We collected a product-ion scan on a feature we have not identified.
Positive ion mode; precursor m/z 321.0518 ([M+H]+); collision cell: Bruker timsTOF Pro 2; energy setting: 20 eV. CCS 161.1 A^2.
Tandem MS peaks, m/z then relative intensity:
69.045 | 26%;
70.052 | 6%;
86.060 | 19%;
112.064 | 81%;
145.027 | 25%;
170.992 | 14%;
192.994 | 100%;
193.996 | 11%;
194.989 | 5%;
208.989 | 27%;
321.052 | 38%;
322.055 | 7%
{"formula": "C12H11F3N2O3S", "name": "N-(3,5-dimethyl-1,2-oxazol-4-yl)-2-(trifluoromethyl)benzene-1-sulfonamide", "smiles": "Cc1noc(C)c1NS(=O)(=O)c1ccccc1C(F)(F)F"}
